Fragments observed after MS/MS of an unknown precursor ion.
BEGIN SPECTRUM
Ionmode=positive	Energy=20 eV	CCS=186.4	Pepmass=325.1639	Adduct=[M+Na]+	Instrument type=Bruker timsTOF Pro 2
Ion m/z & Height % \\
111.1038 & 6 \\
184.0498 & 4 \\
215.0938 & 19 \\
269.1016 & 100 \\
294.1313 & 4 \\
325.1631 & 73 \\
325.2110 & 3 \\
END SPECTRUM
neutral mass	302.1743
precursor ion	C16H22N4NaO2+
formula	C16H22N4O2
rdbe	8
smiles	Cc1ccc(NC(=O)Cn2cnn(C(C)(C)C)c2=O)c(C)c1
